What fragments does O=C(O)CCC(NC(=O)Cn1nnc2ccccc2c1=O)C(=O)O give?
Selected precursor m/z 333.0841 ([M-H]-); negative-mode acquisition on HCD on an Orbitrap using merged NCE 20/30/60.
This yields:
Medium:
102.0342, 217.0967, 215.0450, 120.0448, 132.0323
Large:
146.0455 [C5H8NO4-], 132.0448, 128.0346 [C5H6NO3-], 102.0553 [C4H8NO2-], 146.0349 [C7H4N3O-], 333.0818 [C14H13N4O6-], 41.9980 [CNO-], 160.0395, 100.0398 [C4H6NO2-], 133.0400, 124.0395 [C6H6NO2-]
